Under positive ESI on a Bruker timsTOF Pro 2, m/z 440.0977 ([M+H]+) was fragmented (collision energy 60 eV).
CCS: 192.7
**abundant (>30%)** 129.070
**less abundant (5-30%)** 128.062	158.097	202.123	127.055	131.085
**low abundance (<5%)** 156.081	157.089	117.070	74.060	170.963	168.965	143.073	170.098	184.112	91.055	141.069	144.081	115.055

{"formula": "C22H22BrN3O2", "smiles": "Brc1cccc(Cc2noc(CN3CCOC4(CCc5ccccc54)C3)n2)c1"}
